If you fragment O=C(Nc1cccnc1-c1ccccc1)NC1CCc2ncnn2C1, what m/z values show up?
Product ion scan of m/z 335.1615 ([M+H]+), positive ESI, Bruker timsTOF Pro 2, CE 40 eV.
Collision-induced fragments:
122.072 <15> (C6H8N3+)
139.097 <4> (C6H11N4+)
144.082 <3>
154.066 <3> (C11H8N+)
165.078 <21> (C7H9N4O+)
171.092 <52> (C11H11N2+)
179.061 <25> (C12H7N2+)
197.072 <100> (C12H9N2O+)
335.161 <2> (C18H19N6O+)
Ion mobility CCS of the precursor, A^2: 181.8
